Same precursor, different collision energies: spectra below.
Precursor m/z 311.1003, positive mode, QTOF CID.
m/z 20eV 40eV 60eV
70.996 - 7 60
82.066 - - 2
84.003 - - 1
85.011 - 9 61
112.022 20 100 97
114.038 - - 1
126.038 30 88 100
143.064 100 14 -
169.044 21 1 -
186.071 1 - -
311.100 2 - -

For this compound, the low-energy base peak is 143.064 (C6H11N2S+) and the high-energy base peak is 126.038 (C6H8NS+).
{"adduct": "[M+H]+", "formula": "C13H18N4OS2", "smiles": "Cc1nc(CN(C)C(=O)NC(C)c2csc(C)n2)cs1"}
